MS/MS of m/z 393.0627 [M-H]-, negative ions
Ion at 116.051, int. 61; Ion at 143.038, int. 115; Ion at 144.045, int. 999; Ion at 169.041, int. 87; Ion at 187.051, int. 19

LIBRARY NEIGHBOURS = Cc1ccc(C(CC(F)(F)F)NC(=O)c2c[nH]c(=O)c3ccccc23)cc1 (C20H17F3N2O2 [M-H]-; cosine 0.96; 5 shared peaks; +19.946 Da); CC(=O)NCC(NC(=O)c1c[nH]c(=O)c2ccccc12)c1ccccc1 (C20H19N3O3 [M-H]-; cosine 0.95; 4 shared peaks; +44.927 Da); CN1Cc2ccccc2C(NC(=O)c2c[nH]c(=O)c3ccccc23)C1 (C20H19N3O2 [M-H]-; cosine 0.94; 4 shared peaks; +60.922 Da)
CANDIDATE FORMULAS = C19H14ClF3N2O2 (+1.0 ppm), C11H18ClF3N4O4S (+2.6 ppm), C22H13ClF2N2O (+3.9 ppm), C10H22N2O10S2 (-4.1 ppm); 215 CHNOPSFCl formulas within 10 ppm
FORMULA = C19H14ClF3N2O2
FRAGMENTS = 169.041 C10H5N2O-, 144.045 C9H6NO-, 116.051 C8H6N-
SMILES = O=C(NC(CC(F)(F)F)c1ccc(Cl)cc1)c1c[nH]c(=O)c2ccccc12
INSTRUMENT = Bruker timsTOF Pro 2
COLLISION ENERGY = 60 eV
CCS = 193.0
